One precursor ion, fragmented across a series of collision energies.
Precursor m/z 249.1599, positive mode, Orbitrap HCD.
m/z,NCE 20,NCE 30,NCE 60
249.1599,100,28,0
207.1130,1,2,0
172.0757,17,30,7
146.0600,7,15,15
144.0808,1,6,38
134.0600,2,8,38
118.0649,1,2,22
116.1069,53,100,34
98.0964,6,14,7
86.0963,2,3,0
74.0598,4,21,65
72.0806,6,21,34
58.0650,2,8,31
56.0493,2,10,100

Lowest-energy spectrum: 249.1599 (C14H21N2O2+) on top. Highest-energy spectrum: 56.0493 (C3H6N+) on top.
Adduct	[M+H]+
Fragments	172.0757 C11H10NO+; 146.0600 C9H8NO+; 144.0808 C10H10N+; 134.0600 C8H8NO+; 118.0649 C8H8N+; 116.1069 C6H14NO+; 98.0964 C6H12N+; 74.0598 C3H8NO+
Formula	C14H20N2O2
Class	Indoles and derivatives / Indoles
Smiles	OC(CNC(C)C)COc1cccc2[nH]ccc12
Name	pindolol
